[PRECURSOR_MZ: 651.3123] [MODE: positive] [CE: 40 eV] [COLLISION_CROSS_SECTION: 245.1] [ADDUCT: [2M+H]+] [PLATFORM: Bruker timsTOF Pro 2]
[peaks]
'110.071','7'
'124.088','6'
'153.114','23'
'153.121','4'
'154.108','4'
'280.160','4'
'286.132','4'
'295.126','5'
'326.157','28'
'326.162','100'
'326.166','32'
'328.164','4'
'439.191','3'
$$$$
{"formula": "C17H19N5O2", "smiles": "CN(Cc1nnc2n1CCC2)C(=O)C1CC(=O)Nc2ccccc21"}
